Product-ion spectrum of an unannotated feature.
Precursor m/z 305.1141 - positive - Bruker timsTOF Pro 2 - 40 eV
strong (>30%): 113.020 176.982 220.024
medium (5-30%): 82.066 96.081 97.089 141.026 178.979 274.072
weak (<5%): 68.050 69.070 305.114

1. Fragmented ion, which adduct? [M+H]+
2. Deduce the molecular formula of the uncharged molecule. C13H18F2N2O2S
3. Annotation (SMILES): CNCC1CCCN(S(=O)(=O)c2ccc(F)c(F)c2)C1
